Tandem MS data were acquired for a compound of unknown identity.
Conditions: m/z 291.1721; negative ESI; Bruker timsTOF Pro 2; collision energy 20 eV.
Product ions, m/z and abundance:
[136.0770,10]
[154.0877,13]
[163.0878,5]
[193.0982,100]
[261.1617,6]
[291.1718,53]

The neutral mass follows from [M-H]- as 291.1721 + 1.0073 = 292.1794 Da.
10 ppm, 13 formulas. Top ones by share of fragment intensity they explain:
C9H24N8OS 0.0 ppm, 21%
C16H24N2O3 +2.3 ppm, 100%
C11H25ClN6O +5.3 ppm, 75%
C10H25N6O2P +5.9 ppm, 17%
C9H21FN8O2 +7.6 ppm, 92%
C16H24N2O3 is favoured by the fragmentation data (+2.3 ppm; RDBE 6).
Explaining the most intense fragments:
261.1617 C15H21N2O2-, loss of formaldehyde (CH2O)
193.0982 C10H13N2O2-, loss of C6H10O
163.0878 C9H11N2O-, loss of C7H12O2
154.0877 C8H12NO2-, loss of C8H11NO
136.0770 C8H10NO-, loss of C8H13NO2
Cleaved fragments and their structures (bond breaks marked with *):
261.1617 *Cc1ccc(NC(=O)CNC(=O)CCC(C)C)cc1
193.0982 *NCC(=O)Nc1ccc(CCO)cc1
163.0878 *Cc1ccc(NC(=O)CN*)cc1
154.0877 *C(=O)CNC(=O)CCC(C)C
Match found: C16H24N2O3 / CC(C)CCC(=O)NCC(=O)Nc1ccc(CCO)cc1
